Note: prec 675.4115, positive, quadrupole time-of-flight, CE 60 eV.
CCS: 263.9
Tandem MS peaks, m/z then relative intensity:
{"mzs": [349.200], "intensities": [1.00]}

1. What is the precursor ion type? [2M+Na]+
2. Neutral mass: 326.2107
3. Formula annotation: C19H26N4O
4. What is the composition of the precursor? C38H52N8NaO2+
5. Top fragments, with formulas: 349.200 C19H26N4NaO+
